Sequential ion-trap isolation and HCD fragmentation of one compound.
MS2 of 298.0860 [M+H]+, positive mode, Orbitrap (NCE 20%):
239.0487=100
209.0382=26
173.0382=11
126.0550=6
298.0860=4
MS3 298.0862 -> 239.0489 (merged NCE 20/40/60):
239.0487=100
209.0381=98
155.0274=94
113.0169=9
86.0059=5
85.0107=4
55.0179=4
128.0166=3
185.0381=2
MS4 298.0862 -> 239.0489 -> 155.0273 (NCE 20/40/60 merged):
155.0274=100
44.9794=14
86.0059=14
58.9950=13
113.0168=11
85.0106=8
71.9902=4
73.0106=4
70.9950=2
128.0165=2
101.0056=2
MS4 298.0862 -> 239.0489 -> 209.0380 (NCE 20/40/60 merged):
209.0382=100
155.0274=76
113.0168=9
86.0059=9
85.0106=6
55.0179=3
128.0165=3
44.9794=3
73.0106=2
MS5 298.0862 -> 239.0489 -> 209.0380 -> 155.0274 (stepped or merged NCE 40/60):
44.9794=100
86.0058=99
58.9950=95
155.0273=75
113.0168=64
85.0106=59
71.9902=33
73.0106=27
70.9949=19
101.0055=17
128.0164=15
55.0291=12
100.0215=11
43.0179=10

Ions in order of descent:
C12H16N3O4S+ -(C2H5NO)-> C10H11N2O3S+ -(C4H4O2)-> C6H7N2OS+
C12H16N3O4S+ -(C2H5NO)-> C10H11N2O3S+ -(CH2O)-> C9H9N2O2S+ -(C3H2O)-> C6H7N2OS+
Based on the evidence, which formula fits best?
C12H15N3O4S
Proposed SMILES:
CC(=O)N1CC(C(=O)Nc2ncc(C3(O)COC3)s2)C1
